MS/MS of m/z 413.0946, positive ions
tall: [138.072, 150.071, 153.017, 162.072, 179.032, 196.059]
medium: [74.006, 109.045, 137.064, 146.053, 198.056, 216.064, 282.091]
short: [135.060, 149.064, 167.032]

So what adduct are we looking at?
[M+H]+
Enter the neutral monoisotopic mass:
412.0869
Top-ranked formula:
C19H16F4N2O2S
Precursor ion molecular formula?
C19H17F4N2O2S+
Identify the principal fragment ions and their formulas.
196.059 C10H11FNS+, 179.032 C10H8FS+, 167.032 C9H8FS+, 162.072 C10H9FN+, 153.017 C8H6FS+, 150.071 C9H9FN+, 109.045 C7H6F+, 74.006 C2H4NS+
What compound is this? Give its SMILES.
C1SC(Cc2ccccc2F)C(=O)NC1C(=O)Nc1cccc(C(F)(F)F)c1
MS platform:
Bruker timsTOF Pro 2
Collision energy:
40 eV
Collision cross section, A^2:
195.6
